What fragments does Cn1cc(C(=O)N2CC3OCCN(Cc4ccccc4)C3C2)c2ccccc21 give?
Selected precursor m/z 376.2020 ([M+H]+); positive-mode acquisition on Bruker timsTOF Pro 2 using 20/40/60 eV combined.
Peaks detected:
158.0610  100; 376.2024  19;
248.1074  14; 91.0549  11;
130.0660  10; 155.0823  5;
111.0561  4; 103.0550  3
